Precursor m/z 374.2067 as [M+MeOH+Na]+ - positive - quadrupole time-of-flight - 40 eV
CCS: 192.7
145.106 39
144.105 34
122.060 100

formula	C17H25N3O3
smiles	CC(C)CC1C(=O)NCCN1C(=O)c1cc(C(C)C)[nH]c(=O)c1
name	4-[2-hydroxy-6-(propan-2-yl)pyridine-4-carbonyl]-3-(2-methylpropyl)piperazin-2-one
